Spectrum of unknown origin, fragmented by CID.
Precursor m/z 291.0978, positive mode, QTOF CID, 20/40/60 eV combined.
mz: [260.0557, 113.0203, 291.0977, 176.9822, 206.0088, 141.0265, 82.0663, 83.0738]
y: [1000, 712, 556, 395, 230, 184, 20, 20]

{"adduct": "[M+H]+", "formula": "C12H16F2N2O2S", "smiles": "CNC1CCCN(S(=O)(=O)c2ccc(F)c(F)c2)C1"}
